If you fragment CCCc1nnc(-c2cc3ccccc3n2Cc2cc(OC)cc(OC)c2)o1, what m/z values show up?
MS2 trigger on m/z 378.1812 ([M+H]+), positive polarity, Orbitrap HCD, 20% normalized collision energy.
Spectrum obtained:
378.1806: 0.745 "C22H24N3O3+" / 308.1392: 0.041 "C18H18N3O2+" / 266.1176: 0.174 "C17H16NO2+"
240.1129: 0.147 "C14H14N3O+" / 151.0752: 1.000 "C9H11O2+"
